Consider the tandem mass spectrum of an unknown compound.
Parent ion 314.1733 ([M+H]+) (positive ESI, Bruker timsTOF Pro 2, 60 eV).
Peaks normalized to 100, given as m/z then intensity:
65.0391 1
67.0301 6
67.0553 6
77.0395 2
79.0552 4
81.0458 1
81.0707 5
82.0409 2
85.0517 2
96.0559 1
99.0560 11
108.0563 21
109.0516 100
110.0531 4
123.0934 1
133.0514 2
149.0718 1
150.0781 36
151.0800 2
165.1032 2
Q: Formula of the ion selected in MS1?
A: C15H20N7O+
Q: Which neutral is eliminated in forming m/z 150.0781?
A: C9H12N2O
Q: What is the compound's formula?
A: C15H19N7O
Q: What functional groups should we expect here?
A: aniline nitrogen, pyrimidine
Q: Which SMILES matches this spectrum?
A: c12ncnn1c(NC1CCC(Cc3nnc(C)o3)C1)cc(C)n2
